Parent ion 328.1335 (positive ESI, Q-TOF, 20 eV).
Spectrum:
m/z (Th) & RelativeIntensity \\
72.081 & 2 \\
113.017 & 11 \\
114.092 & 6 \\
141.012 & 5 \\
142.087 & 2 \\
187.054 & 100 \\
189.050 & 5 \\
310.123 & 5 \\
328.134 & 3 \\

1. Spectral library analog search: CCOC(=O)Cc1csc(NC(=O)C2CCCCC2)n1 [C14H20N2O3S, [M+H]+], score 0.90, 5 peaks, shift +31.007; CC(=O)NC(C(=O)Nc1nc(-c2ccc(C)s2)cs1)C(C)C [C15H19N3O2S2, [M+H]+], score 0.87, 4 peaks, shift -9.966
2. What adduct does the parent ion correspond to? [M+H]+
3. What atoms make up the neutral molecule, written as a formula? C14H21N3O4S
4. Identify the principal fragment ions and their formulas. 310.123 C14H20N3O3S+, 187.054 C7H11N2O2S+, 141.012 C5H5N2OS+, 114.092 C6H12NO+, 113.017 C4H5N2S+
5. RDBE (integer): 6
6. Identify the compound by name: ethyl 2-[2-(2-acetamido-3-methylbutanamido)-1,3-thiazol-4-yl]acetate
7. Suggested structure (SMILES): CCOC(=O)Cc1csc(NC(=O)C(NC(C)=O)C(C)C)n1
